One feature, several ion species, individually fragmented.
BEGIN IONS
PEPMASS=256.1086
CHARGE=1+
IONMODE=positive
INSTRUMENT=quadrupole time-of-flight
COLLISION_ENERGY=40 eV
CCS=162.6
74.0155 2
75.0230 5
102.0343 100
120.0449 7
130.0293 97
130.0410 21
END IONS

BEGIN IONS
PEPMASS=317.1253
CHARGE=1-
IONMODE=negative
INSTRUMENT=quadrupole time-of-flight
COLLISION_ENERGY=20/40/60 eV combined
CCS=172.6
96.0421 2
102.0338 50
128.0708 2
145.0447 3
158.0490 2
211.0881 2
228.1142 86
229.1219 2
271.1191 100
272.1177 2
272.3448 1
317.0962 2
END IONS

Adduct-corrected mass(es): 272.1279 from 256.1086 as [M+H-NH3]+; 272.1271 from 317.1253 as [M+HCOO]-.
Q: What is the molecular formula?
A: C14H16N4O2
Q: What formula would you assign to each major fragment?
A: from the [M+H-NH3]+ precursor, 130.0293 C8H4NO+; 120.0449 C7H6NO+; 102.0343 C7H4N+; 75.0230 C6H3+
Q: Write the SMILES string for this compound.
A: NCC1CCCN1C(=O)c1ccc(-c2ncon2)cc1
